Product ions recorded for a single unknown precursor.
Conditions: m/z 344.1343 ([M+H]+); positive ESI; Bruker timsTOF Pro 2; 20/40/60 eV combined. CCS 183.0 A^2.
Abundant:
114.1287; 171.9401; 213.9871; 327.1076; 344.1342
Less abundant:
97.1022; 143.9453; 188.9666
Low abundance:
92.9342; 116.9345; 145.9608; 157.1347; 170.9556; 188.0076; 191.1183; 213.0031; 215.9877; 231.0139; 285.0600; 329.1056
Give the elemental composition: C15H26BrN3O
Which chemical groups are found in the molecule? amide; primary amine; aryl bromide
2D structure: CC(C)CC(C)(CN)NC(=O)c1cc(Br)cn1C(C)C
